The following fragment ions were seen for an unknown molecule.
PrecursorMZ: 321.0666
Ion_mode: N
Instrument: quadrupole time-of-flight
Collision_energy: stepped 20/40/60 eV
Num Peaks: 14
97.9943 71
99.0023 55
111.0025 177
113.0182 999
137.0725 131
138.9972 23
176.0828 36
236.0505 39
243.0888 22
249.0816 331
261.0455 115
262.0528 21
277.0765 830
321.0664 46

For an [M-H]- ion, the uncharged species has mass 321.0666 + 1.0073 = 322.0739 Da.
Within 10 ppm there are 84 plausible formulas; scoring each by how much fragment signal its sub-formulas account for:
C13H14N4O4S +0.9 ppm, 95%
C11H16F2N4OS2 +1.6 ppm, 59%
C10H18ClF3N2O2S +2.8 ppm, 82%
best_formula=C13H14N4O4S ppm_error=+0.9 rdbe=9
Top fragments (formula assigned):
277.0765 C12H13N4O2S-, loss of carbon dioxide (CO2)
249.0816 C11H13N4OS-, loss of C2O3
137.0725 C7H9N2O-, loss of C6H4N2O3S
113.0182 C4H5N2S-, loss of C9H8N2O4
111.0025 C4H3N2S-, loss of C9H10N2O4
Substructures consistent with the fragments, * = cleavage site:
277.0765 *c1csc(CNC(=O)c2c(C)c(C)nn(C)c2=O)n1
137.0725 *c1c(C)c(C)nn(C)c1=O
113.0182 *NCc1nc(*)cs1
111.0025 *NCc1nc(*)cs1
Match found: C13H14N4O4S / Cc1nn(C)c(=O)c(C(=O)NCc2nc(C(=O)O)cs2)c1C
